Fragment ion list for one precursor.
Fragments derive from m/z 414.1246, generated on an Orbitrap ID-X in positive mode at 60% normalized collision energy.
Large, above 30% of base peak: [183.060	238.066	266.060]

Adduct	[M+H]+
Neutral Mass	413.1176
Precursor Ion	C24H17FN3O3+
Fragments	238.066 C15H9FNO+
Formula	C24H16FN3O3
Rdbe	18
Groups	methoxy; benzene ring; pyridine; aryl fluoride
Smiles	COc1ccccc1-c1noc(-c2cn(-c3cccc(F)c3)c(=O)c3ccccc23)n1
